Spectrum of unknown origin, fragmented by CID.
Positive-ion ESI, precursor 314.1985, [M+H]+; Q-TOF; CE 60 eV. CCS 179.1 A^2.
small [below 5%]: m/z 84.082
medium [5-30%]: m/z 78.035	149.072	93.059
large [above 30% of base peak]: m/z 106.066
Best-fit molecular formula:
C17H23N5O
Common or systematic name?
4-(4-methyl-1H-pyrazol-1-yl)-N-[2-(pyridin-2-yl)ethyl]piperidine-1-carboxamide
Molecular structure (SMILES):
Cc1cnn(C2CCN(C(=O)NCCc3ccccn3)CC2)c1
